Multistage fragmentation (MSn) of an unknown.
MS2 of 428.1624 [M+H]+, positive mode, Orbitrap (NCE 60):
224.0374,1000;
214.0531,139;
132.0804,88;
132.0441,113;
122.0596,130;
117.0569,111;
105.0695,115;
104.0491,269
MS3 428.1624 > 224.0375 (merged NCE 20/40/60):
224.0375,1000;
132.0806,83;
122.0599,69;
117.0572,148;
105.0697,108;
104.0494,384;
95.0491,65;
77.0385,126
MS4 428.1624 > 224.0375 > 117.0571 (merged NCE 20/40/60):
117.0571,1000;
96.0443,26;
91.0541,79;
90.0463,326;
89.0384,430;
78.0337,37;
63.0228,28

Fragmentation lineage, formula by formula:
C22H26N3O4S+ -(C12H16N2O)-> C10H10NO3S+ -(C2H3O3S)-> C8H7N+
- Formula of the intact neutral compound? C22H25N3O4S
- Annotated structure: CC(=O)c1ccc(N2CCN(C(=O)c3cccc(N4CCCS4(=O)=O)c3)CC2)cc1
